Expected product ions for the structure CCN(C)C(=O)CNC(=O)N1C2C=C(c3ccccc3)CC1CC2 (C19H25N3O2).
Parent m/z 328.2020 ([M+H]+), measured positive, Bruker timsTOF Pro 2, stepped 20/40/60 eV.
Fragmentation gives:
+++ (>30%) at m/z 91.055, 143.082, 169.102, 269.129.
++ (5-30%) at m/z 115.052, 117.103, 128.063, 129.070, 141.071, 154.078, 186.128, 212.108, 241.134.
+ (<5%) at m/z 86.061, 153.070, 167.086.
CCS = 186.2
